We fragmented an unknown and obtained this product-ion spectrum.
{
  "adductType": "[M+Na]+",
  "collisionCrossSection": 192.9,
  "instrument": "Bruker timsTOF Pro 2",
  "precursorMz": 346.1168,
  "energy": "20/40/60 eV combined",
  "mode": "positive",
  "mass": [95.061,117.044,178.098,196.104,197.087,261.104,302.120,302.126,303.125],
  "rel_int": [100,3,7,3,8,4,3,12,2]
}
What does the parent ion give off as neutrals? CO2 (carbon dioxide) to 302.126. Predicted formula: C18H17N3O3. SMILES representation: c1(C2CC2)oc(-c2ccccc2)nc1C(=O)OCc1cncn1C. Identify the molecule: (1-methyl-1H-imidazol-5-yl)methyl 5-cyclopropyl-2-phenyl-1,3-oxazole-4-carboxylate.
